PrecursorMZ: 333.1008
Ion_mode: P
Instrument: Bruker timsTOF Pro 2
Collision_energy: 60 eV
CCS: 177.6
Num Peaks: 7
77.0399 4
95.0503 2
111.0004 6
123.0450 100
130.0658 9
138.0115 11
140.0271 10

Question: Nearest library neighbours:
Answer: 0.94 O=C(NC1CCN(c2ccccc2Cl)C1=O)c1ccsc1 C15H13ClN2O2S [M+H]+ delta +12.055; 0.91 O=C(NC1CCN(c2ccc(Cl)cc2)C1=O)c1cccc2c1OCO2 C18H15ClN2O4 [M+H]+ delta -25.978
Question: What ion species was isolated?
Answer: [M+H]+
Question: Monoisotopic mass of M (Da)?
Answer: 332.0928
Question: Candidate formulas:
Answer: C12H14F2N4O5 (+0.9 ppm), C17H17ClN2O3 (+2.3 ppm), C11H17F4N2O3P (+6.7 ppm), C16H14F2N4S (+8.4 ppm), C10H16N6O5S (+9.7 ppm); 83 CHNOPSFCl formulas within 10 ppm
Question: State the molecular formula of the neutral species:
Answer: C17H17ClN2O3
Question: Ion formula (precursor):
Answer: C17H18ClN2O3+
Question: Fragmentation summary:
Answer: 140.0271 C7H7ClN+, 138.0115 C7H5ClN+, 130.0658 C9H8N+, 123.0450 C7H7O2+, 111.0004 C6H4Cl+
Question: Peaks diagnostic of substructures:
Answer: 77.0399 = phenyl
Question: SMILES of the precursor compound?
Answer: Cc1cc(C)c(C(=O)NC2CCN(c3ccccc3Cl)C2=O)o1
